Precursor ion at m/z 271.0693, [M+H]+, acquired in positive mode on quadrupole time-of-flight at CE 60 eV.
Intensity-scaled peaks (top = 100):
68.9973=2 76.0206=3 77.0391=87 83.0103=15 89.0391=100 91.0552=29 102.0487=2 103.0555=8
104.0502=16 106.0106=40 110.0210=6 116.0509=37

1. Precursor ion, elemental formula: C12H10F3N2O2+
2. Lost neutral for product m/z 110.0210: C9H7NO2
3. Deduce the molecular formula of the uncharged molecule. C12H9F3N2O2
4. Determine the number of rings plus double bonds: 8
5. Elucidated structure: FC(F)(F)CNC(=O)c1cc(-c2ccccc2)no1
